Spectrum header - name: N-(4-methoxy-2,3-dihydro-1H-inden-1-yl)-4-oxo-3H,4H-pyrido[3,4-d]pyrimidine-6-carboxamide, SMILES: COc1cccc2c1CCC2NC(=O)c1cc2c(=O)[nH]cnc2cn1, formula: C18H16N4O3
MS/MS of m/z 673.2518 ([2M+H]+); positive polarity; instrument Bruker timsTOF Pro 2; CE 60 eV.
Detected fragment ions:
48.000:5 146.034:35[C7H4N3O+] 148.085:100 184.108:51
CCS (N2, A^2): 252.8
